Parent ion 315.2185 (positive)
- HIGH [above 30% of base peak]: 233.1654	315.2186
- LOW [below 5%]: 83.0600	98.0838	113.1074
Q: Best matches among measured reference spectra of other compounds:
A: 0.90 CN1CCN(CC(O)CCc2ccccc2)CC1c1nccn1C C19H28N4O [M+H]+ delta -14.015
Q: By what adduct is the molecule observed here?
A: [M+H]+
Q: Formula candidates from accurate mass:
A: C18H26N4O (+1.8 ppm), C15H27FN4O2 (-1.8 ppm), C13H26F4N4 (+5.9 ppm), C17H30O5 (+6.0 ppm); 13 CHNOPSFCl formulas within 10 ppm
Q: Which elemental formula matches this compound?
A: C18H26N4O
Q: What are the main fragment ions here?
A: 233.1654 C14H21N2O+, 83.0600 C4H7N2+
Q: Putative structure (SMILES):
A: CN1CCN(CC(O)Cc2ccccc2)CC1c1nccn1C
Q: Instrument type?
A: Bruker timsTOF Pro 2
Q: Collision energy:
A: 20 eV
Q: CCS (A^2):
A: 176.6
